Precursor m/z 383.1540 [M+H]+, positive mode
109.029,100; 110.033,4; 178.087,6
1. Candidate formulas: C13H22N10S2 (-0.8 ppm), C20H22N4O2S (+1.0 ppm), C10H23FN10OS2 (-3.8 ppm), C17H26N4O2S2 (-7.8 ppm); 113 CHNOPSFCl formulas within 10 ppm
2. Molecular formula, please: C20H22N4O2S
3. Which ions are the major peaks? 178.087 C10H12NO2+; 109.029 C6H5O2+
4. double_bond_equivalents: 12
5. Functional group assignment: amide; tertiary amine; benzene ring; piperidine; furan
6. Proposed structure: Cc1occc1C(=O)NC1CCN(Cc2nnc(-c3ccccc3)s2)CC1
7. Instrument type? Bruker timsTOF Pro 2
8. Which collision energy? 60 eV
9. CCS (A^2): 195.3
